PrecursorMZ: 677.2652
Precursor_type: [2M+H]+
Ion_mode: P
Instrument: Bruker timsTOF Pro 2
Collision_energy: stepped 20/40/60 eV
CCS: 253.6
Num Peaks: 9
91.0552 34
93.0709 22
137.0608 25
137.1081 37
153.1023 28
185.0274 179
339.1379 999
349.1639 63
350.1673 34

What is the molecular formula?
C16H22N2O4S
Which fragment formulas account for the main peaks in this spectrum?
185.0274 C8H9O3S+, 137.1081 C8H13N2+, 91.0552 C7H7+
Give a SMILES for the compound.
COc1ccc(C)cc1S(=O)(=O)N1CCC2(CC1)CNC(=O)C2
